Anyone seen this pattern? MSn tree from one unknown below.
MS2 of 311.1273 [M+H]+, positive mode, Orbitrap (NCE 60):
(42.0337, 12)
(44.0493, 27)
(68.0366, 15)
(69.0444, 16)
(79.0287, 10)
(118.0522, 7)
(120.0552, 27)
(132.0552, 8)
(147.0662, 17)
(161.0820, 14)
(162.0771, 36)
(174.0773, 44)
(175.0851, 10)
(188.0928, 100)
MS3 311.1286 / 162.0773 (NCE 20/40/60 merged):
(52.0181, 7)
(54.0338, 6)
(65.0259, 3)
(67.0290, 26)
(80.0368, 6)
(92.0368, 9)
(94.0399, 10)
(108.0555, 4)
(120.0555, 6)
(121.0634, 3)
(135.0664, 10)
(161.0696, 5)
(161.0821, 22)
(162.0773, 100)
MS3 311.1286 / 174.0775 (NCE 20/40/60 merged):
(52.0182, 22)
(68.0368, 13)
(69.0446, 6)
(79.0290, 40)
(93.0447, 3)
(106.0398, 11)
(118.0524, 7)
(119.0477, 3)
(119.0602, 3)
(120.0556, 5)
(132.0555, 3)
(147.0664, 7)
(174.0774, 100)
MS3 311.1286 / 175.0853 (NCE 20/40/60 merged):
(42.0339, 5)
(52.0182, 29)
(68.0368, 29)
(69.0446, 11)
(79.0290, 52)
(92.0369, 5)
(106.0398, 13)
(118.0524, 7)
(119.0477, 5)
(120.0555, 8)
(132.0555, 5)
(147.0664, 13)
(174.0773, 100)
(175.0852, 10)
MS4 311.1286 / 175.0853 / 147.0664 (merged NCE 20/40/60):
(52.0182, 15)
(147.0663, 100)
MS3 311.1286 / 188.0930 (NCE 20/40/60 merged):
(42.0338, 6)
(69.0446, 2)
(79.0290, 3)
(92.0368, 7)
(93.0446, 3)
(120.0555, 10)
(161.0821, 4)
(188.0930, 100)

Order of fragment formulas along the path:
C12H19N6O2S+, minus C5H11NO2S gives C7H8N5+
C12H19N6O2S+, minus C4H11NO2S gives C8H8N5+
C12H19N6O2S+, minus C4H10NO2S gives C8H9N5+, minus CH2N gives C7H7N4+
C12H19N6O2S+, minus C3H9NO2S gives C9H10N5+
- Composition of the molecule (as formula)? C12H18N6O2S
- Give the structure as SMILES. CCCS(=O)(=O)NCCNc1ccc(-n2cccn2)nn1
